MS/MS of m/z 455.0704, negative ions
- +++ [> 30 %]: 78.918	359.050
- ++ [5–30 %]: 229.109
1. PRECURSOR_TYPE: [M-H]-
2. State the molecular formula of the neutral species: C19H20BrF3N4O
3. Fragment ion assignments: 359.050 C16H16BrN4O-, 229.109 C12H13N4O-, 78.918 Br-
4. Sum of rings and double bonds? 10
5. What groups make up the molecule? amide; benzene ring; piperidine; pyrazole; trifluoromethyl; aryl bromide
6. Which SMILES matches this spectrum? O=C(c1cc2n(n1)C(C(F)(F)F)CC(c1ccc(Br)cc1)N2)N1CCCCC1
7. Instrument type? Orbitrap ID-X
8. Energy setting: NCE 60
